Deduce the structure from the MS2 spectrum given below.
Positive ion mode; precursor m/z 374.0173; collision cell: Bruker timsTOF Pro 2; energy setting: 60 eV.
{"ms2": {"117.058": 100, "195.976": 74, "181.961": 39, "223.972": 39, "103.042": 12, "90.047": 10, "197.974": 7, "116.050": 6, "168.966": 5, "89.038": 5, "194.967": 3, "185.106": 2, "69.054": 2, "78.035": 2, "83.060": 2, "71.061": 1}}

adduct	[M+H]+
neutral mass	373.0096
precursor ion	C13H17BrN3O3S+
fragments	195.976 C8H7BrN+; 181.961 C7H5BrN+; 117.058 C8H7N+
formula	C13H16BrN3O3S
rdbe	7
groups	lactam, primary amine, sulfonamide, benzene ring, pyrrolidine, aryl bromide
smiles	NC1CCN(S(=O)(=O)c2cc3c(cc2Br)CCC(=O)N3)C1
name	7-{[(3R)-3-aminopyrrolidin-1-yl]sulfonyl}-6-bromo-1,2,3,4-tetrahydroquinolin-2-one
